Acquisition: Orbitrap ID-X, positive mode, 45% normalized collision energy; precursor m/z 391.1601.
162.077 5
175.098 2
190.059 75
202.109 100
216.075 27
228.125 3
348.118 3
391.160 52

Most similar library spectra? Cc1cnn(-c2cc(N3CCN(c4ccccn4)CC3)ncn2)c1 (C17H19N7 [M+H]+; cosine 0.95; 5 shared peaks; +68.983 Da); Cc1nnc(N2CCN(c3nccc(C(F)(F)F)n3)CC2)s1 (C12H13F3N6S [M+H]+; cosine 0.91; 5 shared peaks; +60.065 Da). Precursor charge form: [M+H]+. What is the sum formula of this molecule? C17H17F3N8. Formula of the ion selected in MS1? C17H18F3N8+. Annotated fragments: 228.125 C12H14N5+; 216.075 C9H9F3N3+; 202.109 C10H12N5+; 190.059 C7H7F3N3+; 162.077 C7H8N5+. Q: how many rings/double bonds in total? 12. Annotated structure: FC(F)(F)c1ccnc(N2CCN(c3ncnc4c3ncn4C3CC3)CC2)n1.
